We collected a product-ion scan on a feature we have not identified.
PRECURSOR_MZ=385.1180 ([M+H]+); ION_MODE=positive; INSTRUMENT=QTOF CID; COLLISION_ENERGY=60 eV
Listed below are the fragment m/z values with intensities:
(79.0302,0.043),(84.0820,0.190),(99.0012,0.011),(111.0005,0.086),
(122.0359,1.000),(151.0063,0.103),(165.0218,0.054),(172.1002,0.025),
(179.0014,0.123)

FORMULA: C18H17ClN6O2
GROUPS: urea; benzene ring; piperidine; aryl chloride
SMILES: O=C(Nc1cccnn1)N1CCCC(c2nc(-c3ccc(Cl)cc3)no2)C1
